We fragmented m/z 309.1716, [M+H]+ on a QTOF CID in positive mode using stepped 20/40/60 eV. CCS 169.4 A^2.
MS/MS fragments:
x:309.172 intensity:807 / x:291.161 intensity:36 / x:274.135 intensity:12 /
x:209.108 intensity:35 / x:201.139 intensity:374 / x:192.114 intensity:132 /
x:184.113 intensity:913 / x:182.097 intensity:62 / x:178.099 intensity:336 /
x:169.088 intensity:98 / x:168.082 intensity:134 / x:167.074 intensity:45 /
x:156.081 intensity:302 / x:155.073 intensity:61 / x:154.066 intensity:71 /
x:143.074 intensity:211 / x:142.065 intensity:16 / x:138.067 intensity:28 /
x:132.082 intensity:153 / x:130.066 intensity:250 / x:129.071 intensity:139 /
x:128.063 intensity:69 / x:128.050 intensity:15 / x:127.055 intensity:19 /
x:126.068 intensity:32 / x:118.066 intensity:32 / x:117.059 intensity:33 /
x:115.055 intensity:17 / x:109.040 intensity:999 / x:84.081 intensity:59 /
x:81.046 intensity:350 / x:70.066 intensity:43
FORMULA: C18H20N4O
SMILES: O=C(Cc1ncc[nH]1)N1CCCCC1c1cc2ccccc2[nH]1
